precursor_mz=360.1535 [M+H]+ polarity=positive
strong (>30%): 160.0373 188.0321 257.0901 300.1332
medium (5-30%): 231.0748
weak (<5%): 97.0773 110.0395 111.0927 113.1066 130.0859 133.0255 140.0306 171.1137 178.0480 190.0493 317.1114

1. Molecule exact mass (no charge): 359.1457
2. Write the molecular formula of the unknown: C16H20F3N3O3
3. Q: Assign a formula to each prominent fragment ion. 300.1332 C16H18N3O3+; 257.0901 C12H12F3N2O+; 231.0748 C10H10F3N2O+; 188.0321 C8H5F3NO+; 160.0373 C7H5F3N+; 140.0306 C7H4F2N+
4. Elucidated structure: Cc1nc(C(F)(F)F)ccc1C(=O)N1CCN(C(C)CC(=O)O)CC1
5. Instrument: Bruker timsTOF Pro 2
6. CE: 40 eV
7. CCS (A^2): 188.7
